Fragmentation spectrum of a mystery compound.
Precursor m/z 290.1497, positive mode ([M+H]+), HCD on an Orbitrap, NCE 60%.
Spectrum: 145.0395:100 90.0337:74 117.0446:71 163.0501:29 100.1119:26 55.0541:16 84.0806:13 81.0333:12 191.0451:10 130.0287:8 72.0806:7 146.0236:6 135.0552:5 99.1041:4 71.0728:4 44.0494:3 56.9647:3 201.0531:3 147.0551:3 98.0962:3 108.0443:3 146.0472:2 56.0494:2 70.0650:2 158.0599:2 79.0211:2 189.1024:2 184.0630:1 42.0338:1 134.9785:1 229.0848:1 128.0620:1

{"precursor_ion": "C15H20N3O3+", "formula": "C15H19N3O3", "groups": "amide, alcohol, benzene ring", "smiles": "CCN(CC(C)(C)O)C(=O)c1n[nH]c(=O)c2ccccc12"}
